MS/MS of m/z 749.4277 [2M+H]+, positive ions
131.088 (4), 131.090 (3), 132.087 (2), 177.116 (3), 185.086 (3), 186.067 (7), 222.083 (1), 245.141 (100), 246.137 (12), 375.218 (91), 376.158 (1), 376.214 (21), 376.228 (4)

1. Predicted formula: C23H26N4O
2. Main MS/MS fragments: 375.218 C23H27N4O+, 245.141 C13H17N4O+, 186.067 C10H8N3O+
3. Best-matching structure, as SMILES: c1ccc(-n2nc(C(=O)N(CCC)C3CCc4ccccc4C3)nc2C)cc1
4. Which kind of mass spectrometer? Bruker timsTOF Pro 2
5. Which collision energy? 20/40/60 eV combined
6. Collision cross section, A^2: 281.9
